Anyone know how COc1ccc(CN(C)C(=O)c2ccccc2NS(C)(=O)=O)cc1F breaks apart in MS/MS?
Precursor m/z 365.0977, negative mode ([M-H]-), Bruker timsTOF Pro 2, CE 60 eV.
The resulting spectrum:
**big peaks** 136.0200 138.0358 152.0513 [C8H7FNO-]
**mid-size peaks** 92.0498 [C6H6N-] 111.0246 120.0447 [C7H6NO-] 145.0415 168.0124 [C7H6NO2S-] 214.0670 222.0559 240.0461 241.0544 257.0722
**small peaks** 117.0453 [C7H5N2-] 118.0288 [C7H4NO-] 120.9986 166.0660 194.0598
